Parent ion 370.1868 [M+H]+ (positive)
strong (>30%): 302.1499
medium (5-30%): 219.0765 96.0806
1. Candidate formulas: C15H28FNO8 (-1.0 ppm), C11H24F5N5O3 (-1.1 ppm), C19H23N5O3 (-1.5 ppm), C14H23F4N5O2 (+2.0 ppm), C14H26F3N5OS (-4.0 ppm); 27 CHNOPSFCl formulas within 5 ppm
2. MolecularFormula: C19H23N5O3
3. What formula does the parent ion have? C19H24N5O3+
4. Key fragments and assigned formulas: 302.1499 C16H20N3O3+; 219.0765 C11H11N2O3+; 96.0806 C6H10N+
5. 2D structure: COc1cc2nc(CN3CCCC(n4ccnc4)C3)[nH]c(=O)c2cc1OC
6. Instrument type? Orbitrap ID-X
7. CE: NCE 30%
